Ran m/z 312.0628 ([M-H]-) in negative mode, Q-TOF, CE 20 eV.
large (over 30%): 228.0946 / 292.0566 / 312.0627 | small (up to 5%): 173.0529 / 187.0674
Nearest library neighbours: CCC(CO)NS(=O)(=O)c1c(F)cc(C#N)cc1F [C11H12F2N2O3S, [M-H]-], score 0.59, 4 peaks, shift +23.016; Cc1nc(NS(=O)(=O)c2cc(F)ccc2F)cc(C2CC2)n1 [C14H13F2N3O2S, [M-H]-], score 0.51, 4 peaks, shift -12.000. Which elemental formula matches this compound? C13H13F2N3O2S. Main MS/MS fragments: 292.0566 C13H11FN3O2S-. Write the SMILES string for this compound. CCc1cc(NS(=O)(=O)c2ccc(F)cc2F)nc(C)n1.
